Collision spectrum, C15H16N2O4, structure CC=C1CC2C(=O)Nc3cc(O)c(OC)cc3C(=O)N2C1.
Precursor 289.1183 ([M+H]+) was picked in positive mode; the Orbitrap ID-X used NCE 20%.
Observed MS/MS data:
289.119 [1.000] [C15H17N2O4+]
271.108 [0.027] [C15H15N2O3+]
221.056 [0.084] [C10H9N2O4+]
194.045 [0.022] [C9H8NO4+]
96.081 [0.057] [C6H10N+]
